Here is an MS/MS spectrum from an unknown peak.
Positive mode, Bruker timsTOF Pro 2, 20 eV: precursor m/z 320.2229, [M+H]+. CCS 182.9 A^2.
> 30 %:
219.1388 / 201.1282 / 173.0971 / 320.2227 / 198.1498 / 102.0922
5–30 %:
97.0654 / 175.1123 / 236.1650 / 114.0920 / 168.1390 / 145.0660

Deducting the [M+H]+ adduct from the precursor gives 320.2229 - 1.0073 = 319.2156 Da.
Entry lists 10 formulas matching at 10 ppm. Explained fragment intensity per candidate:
C19H29NO3 +2.8 ppm, 100%
C13H30N5O2P +6.0 ppm, 78%
C12H26FN7O2 +7.6 ppm, 78%
Result: C19H29NO3 explains the most MS/MS signal at +2.8 ppm, RDBE 6.
Fragment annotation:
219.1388 C14H19O2+, loss of C5H11NO
201.1282 C14H17O+, loss of C5H13NO2
198.1498 C11H20NO2+, loss of C8H10O
175.1123 C12H15O+, loss of C7H15NO2
173.0971 C12H13O+, loss of C7H17NO2
102.0922 C5H12NO+, loss of C14H18O2
97.0654 C6H9O+, loss of C13H21NO2
Candidate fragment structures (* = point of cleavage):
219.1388 *CC1(c2ccc(OCC)cc2)CCOCC1
198.1498 *C1(CNC(=O)CC(C)C)CCOCC1
175.1123 *CC1(c2ccc(*)cc2)CCOCC1
173.0971 *CC1(c2ccc(*)cc2)CCOCC1
Assigned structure CCOc1ccc(C2(CNC(=O)CC(C)C)CCOCC2)cc1; molecular formula C19H29NO3.
